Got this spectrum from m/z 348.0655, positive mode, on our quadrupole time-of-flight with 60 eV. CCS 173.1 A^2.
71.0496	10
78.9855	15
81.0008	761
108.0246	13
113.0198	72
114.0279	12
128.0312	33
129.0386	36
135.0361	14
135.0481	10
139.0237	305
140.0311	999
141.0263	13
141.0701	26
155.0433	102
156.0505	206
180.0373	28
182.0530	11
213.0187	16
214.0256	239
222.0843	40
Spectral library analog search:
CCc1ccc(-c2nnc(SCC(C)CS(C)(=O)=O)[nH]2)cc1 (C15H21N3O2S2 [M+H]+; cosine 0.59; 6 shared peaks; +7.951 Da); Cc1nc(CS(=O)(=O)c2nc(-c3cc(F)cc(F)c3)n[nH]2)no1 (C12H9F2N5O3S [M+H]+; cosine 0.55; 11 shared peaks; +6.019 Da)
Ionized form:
[M+H]+
Candidate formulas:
C10H12Cl2FN9 (+1.6 ppm), C18H10ClN5O (+2.4 ppm), C13H15F2N3O2S2 (+2.4 ppm); 101 CHNOPSFCl formulas within 10 ppm
What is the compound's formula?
C13H15F2N3O2S2
Main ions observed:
214.0256 C8H6F2N3S+, 139.0237 C4H11OS2+, 113.0198 C6H3F2+, 81.0008 CH5O2S+
Structure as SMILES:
CC(CSc1n[nH]c(-c2cc(F)cc(F)c2)n1)CS(C)(=O)=O
